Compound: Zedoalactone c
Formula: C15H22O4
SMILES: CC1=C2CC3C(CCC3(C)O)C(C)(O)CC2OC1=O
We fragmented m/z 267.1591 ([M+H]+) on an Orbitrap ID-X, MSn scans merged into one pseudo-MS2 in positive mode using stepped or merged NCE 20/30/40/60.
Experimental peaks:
HIGH at m/z 185.1326 [C14H17+], 213.1276 [C15H17O+], 231.1381 [C15H19O2+].
MID at m/z 43.0178 [C2H3O+], 105.0698 [C8H9+], 119.0855 [C9H11+], 128.0620 [C10H8+], 143.0856 [C11H11+], 173.0963 [C12H13O+], 203.1432 [C14H19O+], 249.1486 [C15H21O3+], 267.1590 [C15H23O4+].
